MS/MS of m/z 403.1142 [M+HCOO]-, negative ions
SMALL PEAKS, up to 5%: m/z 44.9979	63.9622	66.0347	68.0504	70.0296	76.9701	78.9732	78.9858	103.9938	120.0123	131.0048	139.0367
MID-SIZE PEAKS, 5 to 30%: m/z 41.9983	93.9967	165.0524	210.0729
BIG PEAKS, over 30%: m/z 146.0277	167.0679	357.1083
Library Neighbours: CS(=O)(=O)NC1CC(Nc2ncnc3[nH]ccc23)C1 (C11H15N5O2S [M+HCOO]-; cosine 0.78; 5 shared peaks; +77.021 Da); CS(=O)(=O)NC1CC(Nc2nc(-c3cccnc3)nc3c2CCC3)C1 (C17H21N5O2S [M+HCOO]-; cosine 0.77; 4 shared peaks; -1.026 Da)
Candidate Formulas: C16H20F2N2O3S (-0.8 ppm), C14H14F4N6O (-1.5 ppm), C17H24FO3PS (-2.2 ppm); 48 CHNOPSFCl formulas within 5 ppm
Formula: C16H20F2N2O3S
Neutral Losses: CH2O2 (formic acid from the adduct) to 357.1083
Smiles: CC1(c2ccc(F)c(F)c2)CC1C(=O)NC1CC(NS(C)(=O)=O)C1
Instrument: Orbitrap ID-X
Collision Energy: stepped or merged NCE 15/20/60
